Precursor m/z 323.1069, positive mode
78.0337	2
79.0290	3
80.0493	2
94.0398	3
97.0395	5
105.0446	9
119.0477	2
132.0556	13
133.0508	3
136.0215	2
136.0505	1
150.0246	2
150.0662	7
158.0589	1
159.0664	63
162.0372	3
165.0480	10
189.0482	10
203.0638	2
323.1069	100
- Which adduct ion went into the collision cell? [M+H]+
- What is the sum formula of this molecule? C16H14N6S
- Which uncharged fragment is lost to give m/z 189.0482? C6H6N4
- SMILES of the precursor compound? CN(c1nc2ccccc2s1)C1CN(c2nccnc2C#N)C1
- Instrument: Orbitrap ID-X
- CE: stepped or merged NCE 15/20/30/60
